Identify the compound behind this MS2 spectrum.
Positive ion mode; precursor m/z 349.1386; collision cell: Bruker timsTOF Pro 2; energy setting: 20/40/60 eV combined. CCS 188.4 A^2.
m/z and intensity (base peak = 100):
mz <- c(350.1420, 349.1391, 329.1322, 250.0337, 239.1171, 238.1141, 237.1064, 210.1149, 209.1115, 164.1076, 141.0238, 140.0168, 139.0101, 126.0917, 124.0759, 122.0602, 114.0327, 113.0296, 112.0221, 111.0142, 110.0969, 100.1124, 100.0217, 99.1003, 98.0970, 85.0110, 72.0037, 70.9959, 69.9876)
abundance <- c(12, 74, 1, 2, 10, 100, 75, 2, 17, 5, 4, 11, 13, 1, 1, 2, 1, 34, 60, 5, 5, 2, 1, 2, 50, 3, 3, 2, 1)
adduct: [M+H]+
formula: C18H21FN2O2S
groups: amide, benzene ring, piperidine, thiazole, aryl fluoride
smiles: Cc1nc(COc2ccc(F)cc2)sc1C(=O)N1CCC(C)CC1
